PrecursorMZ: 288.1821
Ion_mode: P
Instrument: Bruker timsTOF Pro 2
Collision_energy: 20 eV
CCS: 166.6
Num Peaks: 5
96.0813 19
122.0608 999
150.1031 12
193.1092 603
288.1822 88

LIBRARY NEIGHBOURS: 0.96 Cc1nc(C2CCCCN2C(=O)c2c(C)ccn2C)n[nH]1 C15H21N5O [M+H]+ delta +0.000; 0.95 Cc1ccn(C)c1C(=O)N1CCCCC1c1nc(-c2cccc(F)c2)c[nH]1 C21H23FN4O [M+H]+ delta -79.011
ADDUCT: [M+H]+
CANDIDATE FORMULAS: C7H23ClFN9 (-0.3 ppm), C15H21N5O (+0.7 ppm), C12H22FN5O2 (-3.2 ppm), C14H26ClN3O (-5.6 ppm), C9H23F2N5O3 (-7.2 ppm); 9 CHNOPSFCl formulas within 10 ppm
FORMULA: C15H21N5O
FRAGMENTS: 193.1092 C9H13N4O+, 122.0608 C7H8NO+
GROUPS: amide, piperidine
SMILES: Cc1nc(C2CCCCN2C(=O)c2ccc(C)n2C)n[nH]1
